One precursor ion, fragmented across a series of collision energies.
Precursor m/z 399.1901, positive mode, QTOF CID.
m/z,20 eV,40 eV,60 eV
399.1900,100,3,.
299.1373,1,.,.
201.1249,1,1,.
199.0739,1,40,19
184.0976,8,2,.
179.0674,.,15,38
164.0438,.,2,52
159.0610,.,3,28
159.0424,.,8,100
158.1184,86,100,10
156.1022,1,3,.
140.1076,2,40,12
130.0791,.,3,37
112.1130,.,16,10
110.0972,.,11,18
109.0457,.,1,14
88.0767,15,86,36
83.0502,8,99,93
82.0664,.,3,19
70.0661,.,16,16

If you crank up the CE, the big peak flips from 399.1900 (C20H26F3N2O3+) to 159.0424 (C8H6F3+).
adduct	[M+H]+
fragments	199.0739 C11H10F3+, 159.0610 C11H8F+, 159.0424 C8H6F3+, 158.1184 C8H16NO2+, 140.1076 C8H14NO+, 112.1130 C7H14N+, 110.0972 C7H12N+, 88.0767 C4H10NO+
formula	C20H25F3N2O3
smiles	CC1CN(C(=O)NC2CC(c3cccc(C(F)(F)F)c3)C2)CC2(CCOC2)O1
